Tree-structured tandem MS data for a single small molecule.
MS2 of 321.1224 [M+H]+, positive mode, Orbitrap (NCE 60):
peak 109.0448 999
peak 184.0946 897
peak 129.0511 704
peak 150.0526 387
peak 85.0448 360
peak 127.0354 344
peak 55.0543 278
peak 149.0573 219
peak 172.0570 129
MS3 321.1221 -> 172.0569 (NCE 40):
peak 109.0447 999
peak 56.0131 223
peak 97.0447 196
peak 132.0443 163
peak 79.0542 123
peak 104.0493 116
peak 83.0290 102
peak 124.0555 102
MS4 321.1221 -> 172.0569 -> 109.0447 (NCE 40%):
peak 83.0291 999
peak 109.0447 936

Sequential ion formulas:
C14H17F4N2O2+ -(C6H9F2NO)-> C8H8F2NO+
Formula:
C14H16F4N2O2
Identify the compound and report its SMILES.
O=C(Nc1cccc(F)c1)N1CCC(C(O)C(F)(F)F)CC1
